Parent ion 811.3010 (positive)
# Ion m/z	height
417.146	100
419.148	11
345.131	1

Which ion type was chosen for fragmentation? [2M+Na]+
Formula: C19H26N2O5S
MS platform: Bruker timsTOF Pro 2
CE: 40 eV
CCS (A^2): 273.7
